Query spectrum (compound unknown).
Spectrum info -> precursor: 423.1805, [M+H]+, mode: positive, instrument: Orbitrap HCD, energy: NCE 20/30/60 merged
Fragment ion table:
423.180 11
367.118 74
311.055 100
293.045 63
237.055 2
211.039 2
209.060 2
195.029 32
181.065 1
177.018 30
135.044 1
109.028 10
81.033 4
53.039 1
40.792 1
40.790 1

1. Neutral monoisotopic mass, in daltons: 422.1729
2. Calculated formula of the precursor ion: C25H27O6+
3. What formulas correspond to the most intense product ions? 367.118 C21H19O6+; 311.055 C17H11O6+; 293.045 C17H9O5+
4. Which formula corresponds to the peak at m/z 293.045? C17H9O5+
5. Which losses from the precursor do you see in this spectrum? C4H8 (butene) to 367.118
6. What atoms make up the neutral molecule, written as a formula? C25H26O6
7. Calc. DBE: 13
8. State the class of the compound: Isoflavans
9. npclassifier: Shikimates and Phenylpropanoids > Isoflavonoids
10. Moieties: phenol; benzene ring; prenyl
11. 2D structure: CC(C)=CCc1c(O)c(CC=C(C)C)c2occ(-c3ccc(O)cc3O)c(=O)c2c1O
12. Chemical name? 8-prenylluteone
13. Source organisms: Erythrina sigmoidea, Erythrina senegalensis, Erythrina vogelii, Erythrina burttii
